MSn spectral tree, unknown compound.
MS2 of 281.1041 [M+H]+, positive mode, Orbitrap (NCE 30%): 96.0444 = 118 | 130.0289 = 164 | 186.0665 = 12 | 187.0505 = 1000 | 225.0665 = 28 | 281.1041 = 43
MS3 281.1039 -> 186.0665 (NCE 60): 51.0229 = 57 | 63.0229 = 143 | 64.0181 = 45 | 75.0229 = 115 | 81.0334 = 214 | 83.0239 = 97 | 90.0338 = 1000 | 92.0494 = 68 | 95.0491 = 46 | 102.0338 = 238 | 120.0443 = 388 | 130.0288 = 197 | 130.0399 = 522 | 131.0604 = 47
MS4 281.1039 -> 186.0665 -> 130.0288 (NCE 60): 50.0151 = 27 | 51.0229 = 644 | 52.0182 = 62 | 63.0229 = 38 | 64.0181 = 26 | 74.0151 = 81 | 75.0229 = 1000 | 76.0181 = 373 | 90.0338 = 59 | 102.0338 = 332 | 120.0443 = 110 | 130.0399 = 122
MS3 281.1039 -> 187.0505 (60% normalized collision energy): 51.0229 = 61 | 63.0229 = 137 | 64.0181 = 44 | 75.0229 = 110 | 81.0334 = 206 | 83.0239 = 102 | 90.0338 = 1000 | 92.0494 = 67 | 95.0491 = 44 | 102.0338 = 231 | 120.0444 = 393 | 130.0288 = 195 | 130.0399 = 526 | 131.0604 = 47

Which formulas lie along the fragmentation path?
C15H13N4O2+ -(C5H5NO)-> C10H8N3O+ -(C2H4N2)-> C8H4NO+
C15H13N4O2+ -(C5H6N2)-> C10H7N2O2+
Formula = C15H12N4O2
Smiles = Cc1noc(-c2ccccc2C(=O)Nc2ccncc2)n1
